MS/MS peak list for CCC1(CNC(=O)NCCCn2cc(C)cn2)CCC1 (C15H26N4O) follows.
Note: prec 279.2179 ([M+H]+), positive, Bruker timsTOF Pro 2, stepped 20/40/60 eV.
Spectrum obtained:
peak,mass/charge,INTENSITY,Annotation
1,83.060,4,C4H7N2+
2,95.060,27,C5H7N2+
3,97.101,4,C7H13+
4,101.071,6,C4H9N2O+
5,114.128,8,C7H16N+
6,123.092,65,C7H11N2+
7,140.119,7,C7H14N3+
8,166.098,100,C8H12N3O+
9,197.166,9,C11H21N2O+
10,279.219,5,C15H27N4O+
Ion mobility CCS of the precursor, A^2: 173.8
